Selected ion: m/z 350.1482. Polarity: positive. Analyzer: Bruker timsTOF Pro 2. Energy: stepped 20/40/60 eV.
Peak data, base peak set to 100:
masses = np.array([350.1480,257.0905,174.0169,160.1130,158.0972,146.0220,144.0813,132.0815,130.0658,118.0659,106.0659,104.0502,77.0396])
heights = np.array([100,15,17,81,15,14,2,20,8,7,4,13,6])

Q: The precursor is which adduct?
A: [M+H]+
Q: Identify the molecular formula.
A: C18H18F3N3O
Q: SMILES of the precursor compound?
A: O=C(NC1CCCN(c2ccccc2)C1)c1ccncc1C(F)(F)F
